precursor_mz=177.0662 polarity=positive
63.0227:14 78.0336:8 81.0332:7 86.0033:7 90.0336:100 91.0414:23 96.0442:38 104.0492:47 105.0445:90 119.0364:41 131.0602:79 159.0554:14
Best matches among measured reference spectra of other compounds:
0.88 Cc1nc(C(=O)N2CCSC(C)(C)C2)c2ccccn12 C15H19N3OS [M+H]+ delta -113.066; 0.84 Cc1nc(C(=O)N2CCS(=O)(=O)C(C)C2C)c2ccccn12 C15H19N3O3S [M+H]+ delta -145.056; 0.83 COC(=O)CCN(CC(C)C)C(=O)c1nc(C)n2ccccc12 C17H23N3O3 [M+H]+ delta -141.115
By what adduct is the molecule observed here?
[M+H]+
Formula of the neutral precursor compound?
C9H8N2O2
Calculate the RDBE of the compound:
7
Output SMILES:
Cc1nc(C(=O)O)c2ccccn12
Which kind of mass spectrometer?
Orbitrap ID-X
Collision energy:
60% (normalized)
